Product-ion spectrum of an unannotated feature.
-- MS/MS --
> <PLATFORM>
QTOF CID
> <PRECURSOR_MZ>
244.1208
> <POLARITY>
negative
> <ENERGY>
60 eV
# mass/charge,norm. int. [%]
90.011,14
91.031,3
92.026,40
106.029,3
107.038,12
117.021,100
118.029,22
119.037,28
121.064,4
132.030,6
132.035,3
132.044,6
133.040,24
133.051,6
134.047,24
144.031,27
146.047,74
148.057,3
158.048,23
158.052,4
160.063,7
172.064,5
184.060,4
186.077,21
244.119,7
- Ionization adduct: [M-H]-
- Exact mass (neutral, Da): 245.1277
- Product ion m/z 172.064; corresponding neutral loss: C4H8O
- Which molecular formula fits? C12H15N5O
- Hydrogen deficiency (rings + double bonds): 8
- Can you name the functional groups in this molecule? alcohol, pyrrolidine, imidazole, pyrimidine
- Structure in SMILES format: OC1CCC2CCN(c3ncnc4nc[nH]c34)C12
